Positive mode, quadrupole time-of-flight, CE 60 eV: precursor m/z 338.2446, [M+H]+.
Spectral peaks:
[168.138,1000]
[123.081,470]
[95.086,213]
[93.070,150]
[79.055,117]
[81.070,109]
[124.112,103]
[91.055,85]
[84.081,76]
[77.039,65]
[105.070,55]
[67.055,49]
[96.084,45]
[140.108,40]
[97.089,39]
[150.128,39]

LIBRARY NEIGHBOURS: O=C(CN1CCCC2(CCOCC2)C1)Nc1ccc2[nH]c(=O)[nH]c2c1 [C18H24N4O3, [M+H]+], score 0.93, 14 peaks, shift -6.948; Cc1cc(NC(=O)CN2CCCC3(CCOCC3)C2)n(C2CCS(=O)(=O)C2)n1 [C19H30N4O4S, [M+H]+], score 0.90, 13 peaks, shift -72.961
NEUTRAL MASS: 337.2365
FORMULA: C18H31N3O3
SMILES: CC(=O)NC1CCCN(C(=O)CN2CCCC3(CCOCC3)C2)C1
